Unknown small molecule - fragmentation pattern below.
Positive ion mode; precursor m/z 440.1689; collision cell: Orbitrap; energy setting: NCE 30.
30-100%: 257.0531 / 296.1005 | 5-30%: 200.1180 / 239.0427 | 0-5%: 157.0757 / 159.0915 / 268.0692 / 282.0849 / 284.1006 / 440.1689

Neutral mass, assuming [M+H]+: 440.1689 - 1.0073 = 439.1616 Da.
Of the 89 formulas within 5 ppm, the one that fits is C23H20F3N5O (-0.8 ppm, RDBE 15).
The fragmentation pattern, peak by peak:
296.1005 C14H13F3N3O+, loss of C9H8N2
257.0531 C14H7F2N2O+, loss of C9H14FN3
239.0427 C11H6F3N2O+, loss of C12H15N3
200.1180 C12H14N3+, loss of C11H7F3N2O
159.0915 C10H11N2+, loss of C13H10F3N3O
This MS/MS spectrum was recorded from N#Cc1ccc(N2CCCN(C(=O)c3ccn(-c4cccc(C(F)(F)F)c4)n3)CC2)cc1, which has the formula C23H20F3N5O.
